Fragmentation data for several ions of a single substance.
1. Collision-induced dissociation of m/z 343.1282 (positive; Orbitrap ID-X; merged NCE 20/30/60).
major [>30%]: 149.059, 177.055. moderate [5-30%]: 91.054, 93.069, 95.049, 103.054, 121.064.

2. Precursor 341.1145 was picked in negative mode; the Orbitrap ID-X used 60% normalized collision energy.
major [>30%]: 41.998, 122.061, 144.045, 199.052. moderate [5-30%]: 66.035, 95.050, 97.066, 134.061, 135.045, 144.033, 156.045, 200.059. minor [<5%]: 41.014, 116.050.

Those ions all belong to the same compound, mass 342.1209 from 343.1282 as [M+H]+, 342.1218 from 341.1145 as [M-H]-.
FORMULA: C18H18N2O5
FRAGMENTS: from the [M-H]- precursor, 200.059 C11H8N2O2-, 199.052 C11H7N2O2-, 144.045 C9H6NO-, 122.061 C7H8NO-, 41.998 CNO-
NAME: 2-(2,3-dihydro-1-benzofuran-5-yl)-2-[(4,5,6,7-tetrahydro-1,2-benzoxazol-3-yl)formamido]acetic acid
SMILES: O=C(NC(C(=O)O)c1ccc2c(c1)CCO2)c1noc2c1CCCC2
